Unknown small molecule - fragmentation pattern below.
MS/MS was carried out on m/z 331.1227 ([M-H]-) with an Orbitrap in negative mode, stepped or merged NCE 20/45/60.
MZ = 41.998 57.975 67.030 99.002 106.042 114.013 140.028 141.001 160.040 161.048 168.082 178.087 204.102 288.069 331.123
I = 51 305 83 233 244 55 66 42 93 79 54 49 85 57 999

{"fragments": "288.069 C13H12N4O2S-; 204.102 C12H14NO2-; 160.040 C9H6NO2-; 140.028 C5H6N3S-; 114.013 C3H4N3S-; 99.002 C3H3N2S-; 67.030 C3H3N2-; 41.998 CNO-", "formula": "C16H20N4O2S", "rdbe": "9", "groups": "amide, aniline nitrogen, benzene ring", "smiles": "Cc1nnc(N2CC(NC(=O)c3ccc(OC(C)C)cc3)C2)s1"}
